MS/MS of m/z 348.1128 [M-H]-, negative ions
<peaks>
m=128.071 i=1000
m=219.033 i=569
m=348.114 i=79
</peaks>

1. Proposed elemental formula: C17H20ClN3O3
2. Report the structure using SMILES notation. O=C(O)C1CCN(C(=O)NCCc2c[nH]c3c(Cl)cccc23)CC1
3. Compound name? 1-{[2-(7-chloro-1H-indol-3-yl)ethyl]carbamoyl}piperidine-4-carboxylic acid
4. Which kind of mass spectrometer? Bruker timsTOF Pro 2
5. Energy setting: stepped 20/40/60 eV
6. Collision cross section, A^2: 175.7
